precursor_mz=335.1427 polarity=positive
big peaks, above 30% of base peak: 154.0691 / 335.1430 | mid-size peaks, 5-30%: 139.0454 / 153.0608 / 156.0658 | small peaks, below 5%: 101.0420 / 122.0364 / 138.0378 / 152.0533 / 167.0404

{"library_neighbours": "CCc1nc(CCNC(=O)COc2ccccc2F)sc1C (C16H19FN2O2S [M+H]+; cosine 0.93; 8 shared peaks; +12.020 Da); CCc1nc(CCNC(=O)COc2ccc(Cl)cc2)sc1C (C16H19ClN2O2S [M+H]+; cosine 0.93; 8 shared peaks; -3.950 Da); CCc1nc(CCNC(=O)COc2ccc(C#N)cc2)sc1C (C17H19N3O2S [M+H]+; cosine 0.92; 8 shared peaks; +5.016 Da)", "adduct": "[M+H]+", "formula": "C17H22N2O3S", "groups": "amide, methoxy, benzene ring, thiazole", "smiles": "CCc1nc(CCNC(=O)COc2ccccc2OC)sc1C", "name": "N-[2-(4-ethyl-5-methyl-1,3-thiazol-2-yl)ethyl]-2-(2-methoxyphenoxy)acetamide", "instrument": "Bruker timsTOF Pro 2", "collision_energy": "20/40/60 eV combined", "ccs": "180.2"}
